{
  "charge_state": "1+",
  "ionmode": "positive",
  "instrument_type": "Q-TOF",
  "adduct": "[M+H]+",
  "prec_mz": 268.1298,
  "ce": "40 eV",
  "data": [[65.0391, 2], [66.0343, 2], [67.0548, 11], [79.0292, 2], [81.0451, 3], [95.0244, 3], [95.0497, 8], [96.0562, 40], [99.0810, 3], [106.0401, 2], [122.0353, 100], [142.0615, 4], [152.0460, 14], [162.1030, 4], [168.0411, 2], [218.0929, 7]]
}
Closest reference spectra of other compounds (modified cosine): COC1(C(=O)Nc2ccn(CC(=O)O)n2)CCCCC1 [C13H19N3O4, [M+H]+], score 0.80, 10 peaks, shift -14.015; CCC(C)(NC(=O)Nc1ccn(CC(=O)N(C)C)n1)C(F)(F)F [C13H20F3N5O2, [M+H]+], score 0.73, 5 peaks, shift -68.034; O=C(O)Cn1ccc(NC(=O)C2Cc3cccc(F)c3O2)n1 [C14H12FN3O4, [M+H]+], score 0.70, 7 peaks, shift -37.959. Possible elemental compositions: C9H18FN3O5 (-2.0 ppm), C12H17N3O4 (+2.3 ppm), C13H13N7 (-2.7 ppm), C11H20F2NO2P (+9.6 ppm); 16 CHNOPSFCl formulas within 10 ppm. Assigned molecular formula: C12H17N3O4. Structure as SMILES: COC(C(=O)Nc1ccn(CC(=O)O)n1)C1CCC1.
